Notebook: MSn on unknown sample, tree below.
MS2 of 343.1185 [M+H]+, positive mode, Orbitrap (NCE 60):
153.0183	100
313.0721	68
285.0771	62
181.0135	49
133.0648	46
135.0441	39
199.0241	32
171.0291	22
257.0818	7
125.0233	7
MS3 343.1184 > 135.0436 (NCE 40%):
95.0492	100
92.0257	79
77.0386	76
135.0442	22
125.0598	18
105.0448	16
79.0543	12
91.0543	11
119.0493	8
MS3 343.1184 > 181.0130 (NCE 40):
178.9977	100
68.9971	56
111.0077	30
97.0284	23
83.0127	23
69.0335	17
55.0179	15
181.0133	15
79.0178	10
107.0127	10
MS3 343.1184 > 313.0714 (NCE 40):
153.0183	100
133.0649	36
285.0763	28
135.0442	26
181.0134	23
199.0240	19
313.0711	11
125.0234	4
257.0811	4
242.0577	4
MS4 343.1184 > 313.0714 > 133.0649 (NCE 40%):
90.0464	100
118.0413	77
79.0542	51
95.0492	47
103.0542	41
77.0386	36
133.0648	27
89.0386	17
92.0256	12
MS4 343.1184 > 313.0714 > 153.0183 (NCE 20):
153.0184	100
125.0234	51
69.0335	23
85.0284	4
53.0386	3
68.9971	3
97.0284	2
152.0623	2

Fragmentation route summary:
C19H19O6+ -(C2H6)-> C17H13O6+
formula: C19H18O6
class: Phenylpropanoids and polyketides > Flavonoids > O-methylated flavonoids
smiles: COc1ccc(-c2cc(=O)c3c(OC)cc(OC)c(OC)c3o2)cc1
name: 6-Demethoxytangeretin
